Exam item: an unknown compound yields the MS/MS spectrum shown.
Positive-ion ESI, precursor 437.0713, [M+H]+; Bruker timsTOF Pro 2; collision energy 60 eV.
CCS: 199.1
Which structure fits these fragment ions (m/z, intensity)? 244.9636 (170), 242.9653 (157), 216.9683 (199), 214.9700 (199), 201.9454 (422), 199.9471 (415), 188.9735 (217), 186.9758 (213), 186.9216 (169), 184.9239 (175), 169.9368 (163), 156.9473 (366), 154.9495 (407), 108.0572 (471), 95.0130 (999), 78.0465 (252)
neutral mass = 436.0634
formula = C19H21BrN2O5
groups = amide; methoxy; benzene ring; piperidine; furan; aryl bromide
smiles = O=C(NC1CCN(C(=O)c2ccoc2)CC1)c1cc(OC)c(Br)c(OC)c1
name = 4-bromo-N-[1-(furan-3-carbonyl)piperidin-4-yl]-3,5-dimethoxybenzamide
